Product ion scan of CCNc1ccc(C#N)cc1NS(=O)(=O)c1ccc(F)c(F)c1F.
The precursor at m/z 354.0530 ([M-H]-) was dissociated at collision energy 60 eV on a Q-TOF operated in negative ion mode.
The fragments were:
#mass,abundance,Annotation
90.9996,8,
111.0054,90,C6HF2-
131.0115,100,C6H2F3-
CCS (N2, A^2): 172.3
